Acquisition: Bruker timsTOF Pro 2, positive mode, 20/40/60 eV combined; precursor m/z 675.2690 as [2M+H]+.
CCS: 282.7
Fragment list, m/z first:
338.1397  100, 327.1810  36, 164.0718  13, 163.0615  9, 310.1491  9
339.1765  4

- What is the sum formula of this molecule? C20H19NO4
- Which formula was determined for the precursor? C40H39N2O8+
- MS2 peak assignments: 338.1397 C20H20NO4+, 164.0718 C9H10NO2+
- Which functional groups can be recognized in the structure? ester, lactam, benzene ring
- Best-matching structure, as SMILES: O=C1CCc2cc(OC(=O)COc3ccc4c(c3)CCC4)ccc2N1
